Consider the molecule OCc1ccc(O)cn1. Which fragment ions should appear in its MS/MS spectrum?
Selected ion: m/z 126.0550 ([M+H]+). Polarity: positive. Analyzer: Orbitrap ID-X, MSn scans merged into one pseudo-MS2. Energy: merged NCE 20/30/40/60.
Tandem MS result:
STRONG [over 30%]: 108.0442 [C6H6NO+], 53.0385, 126.0547 [C6H8NO2+]
MEDIUM [5 to 30%]: 55.0178, 80.0493 [C5H6N+], 51.0229, 68.0130
WEAK [up to 5%]: 81.0334
